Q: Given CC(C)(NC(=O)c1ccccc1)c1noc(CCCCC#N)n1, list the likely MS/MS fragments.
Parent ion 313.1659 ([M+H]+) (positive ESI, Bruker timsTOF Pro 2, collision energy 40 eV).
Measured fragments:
122.060	6
105.034	100
82.066	3
79.055	3
77.039	31
